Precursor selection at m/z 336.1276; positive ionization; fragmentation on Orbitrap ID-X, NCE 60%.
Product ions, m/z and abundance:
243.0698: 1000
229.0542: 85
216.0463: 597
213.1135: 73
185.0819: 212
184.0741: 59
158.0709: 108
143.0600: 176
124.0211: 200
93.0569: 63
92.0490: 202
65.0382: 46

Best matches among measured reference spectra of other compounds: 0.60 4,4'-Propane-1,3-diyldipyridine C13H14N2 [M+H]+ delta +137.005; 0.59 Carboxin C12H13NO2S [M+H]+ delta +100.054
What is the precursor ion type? [M+H]+
Neutral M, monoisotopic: 335.1205
Which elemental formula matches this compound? C18H17N5S
Predicted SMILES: CCn1c(SCc2cccnc2)nnc1-c1c[nH]c2ccccc12
